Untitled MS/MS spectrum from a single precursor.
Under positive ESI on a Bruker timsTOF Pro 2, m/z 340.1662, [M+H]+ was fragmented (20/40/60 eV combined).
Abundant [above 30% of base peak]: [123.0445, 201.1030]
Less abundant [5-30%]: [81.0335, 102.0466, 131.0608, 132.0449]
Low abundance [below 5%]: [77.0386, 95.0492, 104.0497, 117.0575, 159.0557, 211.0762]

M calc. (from [M+H]+): 340.1662 - 1.0073 = 339.1589 Da
44 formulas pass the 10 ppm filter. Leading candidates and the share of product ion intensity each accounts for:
C16H22FN3O4 -1.5 ppm, 99%
C19H21N3O3 +1.9 ppm, 100%
C13H22N7O2P +4.9 ppm, 100%
C12H18FN9O2 +6.4 ppm, 100%
C16H25N3O3S -8.1 ppm, 99%
Coverage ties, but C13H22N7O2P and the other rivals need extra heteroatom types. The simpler C19H21N3O3 is right (+1.9 ppm; RDBE 11).
What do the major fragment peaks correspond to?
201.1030 C12H13N2O+, loss of C7H9NO2
132.0449 C8H6NO+, loss of C11H16N2O2
131.0608 C8H7N2+, loss of C11H15NO3
123.0445 C7H7O2+, loss of C12H15N3O
81.0335 C5H5O+, loss of C14H17N3O2
Cleavage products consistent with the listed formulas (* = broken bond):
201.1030 *C(c1ccccc1)c1noc(CCC)n1
132.0449 *C(=O)NC(*)c1ccccc1
123.0445 *C(=O)c1cc(C)oc1C
We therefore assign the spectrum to CCCc1nc(C(NC(=O)c2cc(C)oc2C)c2ccccc2)no1, a compound of formula C19H21N3O3.
